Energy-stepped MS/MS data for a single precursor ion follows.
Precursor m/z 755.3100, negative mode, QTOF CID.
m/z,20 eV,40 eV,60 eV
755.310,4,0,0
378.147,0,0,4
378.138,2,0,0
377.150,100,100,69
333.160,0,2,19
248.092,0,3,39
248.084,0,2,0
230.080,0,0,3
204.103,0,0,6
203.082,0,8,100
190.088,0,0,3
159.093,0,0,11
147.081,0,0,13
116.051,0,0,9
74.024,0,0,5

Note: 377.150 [C22H21N2O4-] is the top peak at low CE, replaced by 203.082 [C11H11N2O2-] once the energy is high.
Adduct	[2M-H]-
Fragments	377.150 C22H21N2O4-, 333.160 C21H21N2O2-, 248.092 C13H14NO4-, 203.082 C11H11N2O2-, 159.093 C10H11N2-, 147.081 C10H11O-
Formula	C22H22N2O4
Smiles	O=C(CC1CCOc2ccccc21)NC(Cc1c[nH]c2ccccc12)C(=O)O
